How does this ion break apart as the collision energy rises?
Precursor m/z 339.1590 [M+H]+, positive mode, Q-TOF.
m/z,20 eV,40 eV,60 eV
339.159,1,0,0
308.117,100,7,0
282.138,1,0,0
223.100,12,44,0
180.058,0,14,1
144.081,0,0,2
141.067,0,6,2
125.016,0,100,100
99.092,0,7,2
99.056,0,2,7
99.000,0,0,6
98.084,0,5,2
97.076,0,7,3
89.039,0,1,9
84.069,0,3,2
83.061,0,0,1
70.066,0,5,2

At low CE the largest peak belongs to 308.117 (C15H19ClN3O2+); by high CE, 125.016 (C7H6Cl+) is largest.
Fragments	308.117 C15H19ClN3O2+; 223.100 C12H16ClN2+; 180.058 C10H11ClN+; 125.016 C7H6Cl+
Formula	C16H23ClN4O2
Smiles	CNC(=O)NC(=O)CCN1CCN(Cc2ccccc2Cl)CC1
